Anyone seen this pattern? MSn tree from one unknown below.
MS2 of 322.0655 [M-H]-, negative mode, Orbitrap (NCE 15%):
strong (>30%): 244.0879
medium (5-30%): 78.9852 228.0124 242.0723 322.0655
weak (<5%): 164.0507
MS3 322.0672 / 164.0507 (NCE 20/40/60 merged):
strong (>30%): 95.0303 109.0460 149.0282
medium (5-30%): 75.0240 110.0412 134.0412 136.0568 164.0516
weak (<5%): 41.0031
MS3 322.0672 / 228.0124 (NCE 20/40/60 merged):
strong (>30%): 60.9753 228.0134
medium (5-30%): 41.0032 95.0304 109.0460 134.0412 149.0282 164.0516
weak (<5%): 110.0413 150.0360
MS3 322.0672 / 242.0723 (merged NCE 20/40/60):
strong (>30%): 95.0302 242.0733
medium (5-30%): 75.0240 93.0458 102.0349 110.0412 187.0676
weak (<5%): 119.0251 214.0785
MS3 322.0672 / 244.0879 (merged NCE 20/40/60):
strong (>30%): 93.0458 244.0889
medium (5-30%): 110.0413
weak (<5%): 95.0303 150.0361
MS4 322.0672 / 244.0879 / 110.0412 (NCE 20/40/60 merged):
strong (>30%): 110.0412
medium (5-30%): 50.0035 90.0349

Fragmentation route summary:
C14H13FN3O3S-, minus CH4O2S gives C13H9FN3O-
C14H13FN3O3S-, minus CH2O2S gives C13H11FN3O-, minus C7H6N2O gives C6H5FN-
1. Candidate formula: C14H14FN3O3S
2. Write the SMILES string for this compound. CS(=O)(=O)N(CC(=O)Nc1cccnc1)c1cccc(F)c1
